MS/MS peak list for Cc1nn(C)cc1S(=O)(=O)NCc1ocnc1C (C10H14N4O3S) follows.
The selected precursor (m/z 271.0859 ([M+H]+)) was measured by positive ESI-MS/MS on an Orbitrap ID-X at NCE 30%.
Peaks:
#m/e  int
159.022  100
176.049  60
96.044  39
271.086  27
97.076  21
84.044  15
143.027  13
111.055  11
95.060  9
83.060  7
188.049  4
147.022  3
42.034  3
86.096  2
84.068  2
79.021  2
112.063  2
